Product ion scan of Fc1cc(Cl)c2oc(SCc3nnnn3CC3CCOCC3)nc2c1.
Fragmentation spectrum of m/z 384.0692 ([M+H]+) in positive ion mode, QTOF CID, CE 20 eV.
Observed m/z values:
INTENSE, > 30 % at m/z 384.0706 [C15H16ClFN5O2S+]; 99.0813 [C6H11O+].
MODERATE, 5–30 % at m/z 285.9964 [C9H6ClFN5OS+]; 215.9687 [C8H4ClFNOS+]; 81.0708 [C6H9+].
FAINT, ≤ 5 % at m/z 356.0641; 230.9798; 171.9970; 69.0715 [C5H9+].
Ion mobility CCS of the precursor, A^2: 189.7
